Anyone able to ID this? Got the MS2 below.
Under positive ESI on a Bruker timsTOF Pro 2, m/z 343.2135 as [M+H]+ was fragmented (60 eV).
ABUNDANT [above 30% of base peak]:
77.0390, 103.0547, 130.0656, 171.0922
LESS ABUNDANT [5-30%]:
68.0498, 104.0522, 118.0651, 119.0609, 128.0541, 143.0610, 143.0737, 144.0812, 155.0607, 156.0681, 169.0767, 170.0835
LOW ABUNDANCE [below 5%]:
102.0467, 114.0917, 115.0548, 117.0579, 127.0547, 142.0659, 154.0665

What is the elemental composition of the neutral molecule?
C19H26N4O2
Give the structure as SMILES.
CNC(=O)C1(COC)CCCN1Cc1cn(-c2ccccc2)nc1C
